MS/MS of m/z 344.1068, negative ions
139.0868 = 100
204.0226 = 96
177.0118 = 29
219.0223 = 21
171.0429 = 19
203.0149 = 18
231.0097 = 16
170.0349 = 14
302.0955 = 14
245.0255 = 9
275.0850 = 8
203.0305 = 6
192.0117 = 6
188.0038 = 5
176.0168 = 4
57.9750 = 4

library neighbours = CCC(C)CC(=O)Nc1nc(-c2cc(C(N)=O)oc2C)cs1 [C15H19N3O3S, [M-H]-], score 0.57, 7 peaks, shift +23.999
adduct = [M-H]-
formula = C17H19N3O3S
fragments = 302.0955 C15H16N3O2S-, 275.0850 C14H15N2O2S-, 219.0223 C10H7N2O2S-, 204.0226 C9H6N3OS-, 188.0038 C9H4N2OS-
rdbe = 10
smiles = CCC(CC)C(=O)Nc1nc(-c2ccc3c(c2)NC(=O)CO3)cs1
instrument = Orbitrap ID-X
collision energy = NCE 60%
